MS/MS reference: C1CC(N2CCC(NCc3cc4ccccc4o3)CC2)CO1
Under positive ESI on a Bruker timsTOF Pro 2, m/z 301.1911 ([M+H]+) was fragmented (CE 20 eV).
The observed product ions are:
131.049	100
154.123	20
169.134	4
301.191	27
CCS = 168.5
